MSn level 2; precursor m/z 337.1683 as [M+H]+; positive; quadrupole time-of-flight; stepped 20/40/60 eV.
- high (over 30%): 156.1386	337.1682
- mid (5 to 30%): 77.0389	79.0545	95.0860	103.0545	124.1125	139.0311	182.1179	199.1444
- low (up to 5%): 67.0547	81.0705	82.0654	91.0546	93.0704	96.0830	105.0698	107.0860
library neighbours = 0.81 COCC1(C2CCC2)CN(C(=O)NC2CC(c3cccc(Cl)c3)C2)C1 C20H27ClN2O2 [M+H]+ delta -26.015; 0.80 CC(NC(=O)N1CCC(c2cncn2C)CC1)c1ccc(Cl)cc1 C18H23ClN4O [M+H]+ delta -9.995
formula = C18H25ClN2O2
fragments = 199.1444 C10H19N2O2+; 182.1179 C10H16NO2+; 156.1386 C9H18NO+; 139.0311 C8H8Cl+; 103.0545 C8H7+; 95.0860 C7H11+; 79.0545 C6H7+; 77.0389 C6H5+
diagnostic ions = 91.0546 = benzyl/tropylium, 77.0389 = phenyl
smiles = COCC1(C2CCC2)CN(C(=O)NC(C)c2cccc(Cl)c2)C1
